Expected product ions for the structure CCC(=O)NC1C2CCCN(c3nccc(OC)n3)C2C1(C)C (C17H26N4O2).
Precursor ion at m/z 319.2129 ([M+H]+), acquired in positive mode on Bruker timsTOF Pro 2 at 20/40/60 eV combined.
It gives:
93.070	0.11
109.040	0.14
126.067	0.08
138.067	0.18
175.075	0.10
192.114	0.07
246.161	0.44
319.214	1.00
